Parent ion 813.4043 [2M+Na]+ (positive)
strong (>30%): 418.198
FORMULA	C20H25N7O2
INSTRUMENT	Bruker timsTOF Pro 2
COLLISION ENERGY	40 eV
CCS	278.2
